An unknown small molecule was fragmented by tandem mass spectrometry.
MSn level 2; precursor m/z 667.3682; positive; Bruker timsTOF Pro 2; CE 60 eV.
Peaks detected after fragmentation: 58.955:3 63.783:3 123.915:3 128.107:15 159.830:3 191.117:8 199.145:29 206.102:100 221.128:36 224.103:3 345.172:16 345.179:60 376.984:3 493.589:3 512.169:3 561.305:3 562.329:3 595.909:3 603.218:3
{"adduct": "[2M+Na]+", "formula": "C17H26N2O4", "smiles": "COc1cccc(OCC(=O)N(C)CC2CC(OC)CN2C)c1"}
